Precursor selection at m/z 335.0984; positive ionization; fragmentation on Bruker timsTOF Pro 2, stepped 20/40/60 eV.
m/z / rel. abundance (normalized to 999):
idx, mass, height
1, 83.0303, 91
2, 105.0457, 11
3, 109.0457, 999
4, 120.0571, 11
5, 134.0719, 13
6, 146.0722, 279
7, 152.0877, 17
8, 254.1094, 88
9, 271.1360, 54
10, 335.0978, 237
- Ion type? [M+H]+
- Formula: C15H15FN4O2S
- Which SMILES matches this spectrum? N#Cc1cccnc1NCCNS(=O)(=O)Cc1cccc(F)c1
